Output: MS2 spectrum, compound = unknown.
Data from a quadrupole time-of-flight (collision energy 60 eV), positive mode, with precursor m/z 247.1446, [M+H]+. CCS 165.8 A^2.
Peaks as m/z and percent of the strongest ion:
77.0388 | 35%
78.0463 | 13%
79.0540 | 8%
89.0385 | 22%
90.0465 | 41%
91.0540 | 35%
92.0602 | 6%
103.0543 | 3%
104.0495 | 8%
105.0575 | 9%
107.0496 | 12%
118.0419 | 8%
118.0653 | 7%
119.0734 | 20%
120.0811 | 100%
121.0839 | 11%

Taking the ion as [M+H]+, the neutral mass is 247.1446 - 1.0073 = 246.1373 Da.
Q: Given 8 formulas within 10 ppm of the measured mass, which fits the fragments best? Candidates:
C7H18N8S -0.8 ppm, 41%
C14H18N2O2 +2.0 ppm, 95%
C12H23O3P -4.7 ppm, 6%
C9H19ClN6 +5.5 ppm, 12%
C7H15FN8O +8.3 ppm, 89%
Fragment-based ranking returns C14H18N2O2; error = +2.0 ppm, RDBE = 7.
Fragment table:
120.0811 C8H10N+, loss of C6H9NO2
91.0540 C7H7+, loss of C7H12N2O2; benzyl/tropylium
90.0465 C7H6+, loss of C7H13N2O2
89.0385 C7H5+, loss of C7H14N2O2
77.0388 C6H5+, loss of C8H14N2O2; phenyl
Identified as C(=O)(NCc1ccc(C(=O)NC)cc1)C1CC1C (molecular formula C14H18N2O2).
